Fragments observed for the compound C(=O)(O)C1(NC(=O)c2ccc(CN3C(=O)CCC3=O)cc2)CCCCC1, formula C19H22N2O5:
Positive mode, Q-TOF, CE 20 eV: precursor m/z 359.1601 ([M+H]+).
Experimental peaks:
strong (>30%): 216.0659 [C12H10NO3+]
medium (5-30%): 98.0966 [C6H12N+] 313.1547 [C18H21N2O3+] 359.1598 [C19H23N2O5+]
weak (<5%): 341.1501 [C19H21N2O4+]
Collision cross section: 191.5
